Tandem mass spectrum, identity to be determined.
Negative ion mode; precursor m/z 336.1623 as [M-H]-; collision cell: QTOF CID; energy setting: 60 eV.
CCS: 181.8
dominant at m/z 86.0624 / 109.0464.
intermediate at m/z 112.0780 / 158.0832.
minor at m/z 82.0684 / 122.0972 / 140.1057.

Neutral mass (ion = [M-H]-): 336.1623 + 1.0073 = 337.1696 Da.
Mass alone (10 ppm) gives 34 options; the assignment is C18H24FNO4, error +1.9 ppm, RDBE 7.
Taking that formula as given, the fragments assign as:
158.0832 C7H12NO3-, loss of C11H11FO
112.0780 C6H10NO-, loss of C12H13FO3
109.0464 C7H6F-, loss of C11H17NO4
86.0624 C4H8NO-, loss of C14H15FO3
Structural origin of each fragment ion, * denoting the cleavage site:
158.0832 *N(CC(=O)O)C1CCOCC1
112.0780 *CN(*)C1CCOCC1
109.0464 *Cc1ccccc1F
The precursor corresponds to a C18H24FNO4 species with structure C(C)(CCc1ccccc1F)C(=O)N(CC(=O)O)C1CCOCC1.
